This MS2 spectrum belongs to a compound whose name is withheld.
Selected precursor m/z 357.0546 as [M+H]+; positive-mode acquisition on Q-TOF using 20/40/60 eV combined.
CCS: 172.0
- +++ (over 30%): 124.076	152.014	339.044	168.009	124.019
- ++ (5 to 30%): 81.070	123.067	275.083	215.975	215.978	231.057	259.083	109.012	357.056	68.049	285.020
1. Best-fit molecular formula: C14H13FN2O6S
2. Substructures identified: carboxylic acid; sulfonamide; benzene ring; pyrrolidine; aryl fluoride
3. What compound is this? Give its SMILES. O=C(O)C1CC2CCC1N2S(=O)(=O)c1cc2oc(=O)[nH]c2cc1F
4. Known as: 7-[(5-fluoro-2-oxo-2,3-dihydro-1,3-benzoxazol-6-yl)sulfonyl]-7-azabicyclo[2.2.1]heptane-2-carboxylic acid
